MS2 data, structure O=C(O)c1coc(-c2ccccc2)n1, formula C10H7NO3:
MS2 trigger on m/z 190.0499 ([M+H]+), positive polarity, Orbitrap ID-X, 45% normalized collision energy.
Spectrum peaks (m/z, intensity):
30-100%: m/z 116.049
5-30%: m/z 89.038, 144.044, 162.055, 190.050
